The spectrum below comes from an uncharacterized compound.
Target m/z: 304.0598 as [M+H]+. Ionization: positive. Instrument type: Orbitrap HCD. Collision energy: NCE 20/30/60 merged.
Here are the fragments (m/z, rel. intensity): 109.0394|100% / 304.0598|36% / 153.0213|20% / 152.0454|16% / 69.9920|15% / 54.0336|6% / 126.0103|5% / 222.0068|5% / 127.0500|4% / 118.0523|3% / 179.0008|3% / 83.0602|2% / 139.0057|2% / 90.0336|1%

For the [M+H]+ case the neutral comes to 304.0598 - 1.0073 = 303.0525 Da.
5 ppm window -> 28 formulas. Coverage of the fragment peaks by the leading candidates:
C13H10ClN5O2 +0.7 ppm, 100%
C8H7F2N7O4 -0.8 ppm, 100%
C12H10N5O3P +1.3 ppm, 100%
Tie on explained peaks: C13H10ClN5O2 vs C8H7F2N7O4. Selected C13H10ClN5O2 at +0.7 ppm, RDBE 11.
Breaking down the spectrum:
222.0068 C9H5ClN3O2+, loss of C4H6N2
153.0213 C7H6ClN2+, loss of C6H5N3O2
118.0523 C7H6N2+, loss of C6H5ClN3O2
109.0394 C5H5N2O+, loss of C8H6ClN3O
Fragment-to-structure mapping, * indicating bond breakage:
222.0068 *C(=O)Nc1nnc(-c2ccccc2Cl)o1
109.0394 *C(=O)c1ccnn1C
The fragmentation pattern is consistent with Cn1nccc1C(=O)Nc1nnc(-c2ccccc2Cl)o1, formula C13H10ClN5O2.
